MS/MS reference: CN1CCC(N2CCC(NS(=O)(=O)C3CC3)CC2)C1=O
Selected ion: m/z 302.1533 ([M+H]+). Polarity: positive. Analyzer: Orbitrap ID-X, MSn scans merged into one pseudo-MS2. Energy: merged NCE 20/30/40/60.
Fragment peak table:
44.0494 21%; 58.0650 28%; 99.0915 34%; 110.0963 24%; 127.0865 59%; 181.1335 79%; 231.1160 47%; 302.1532 100%
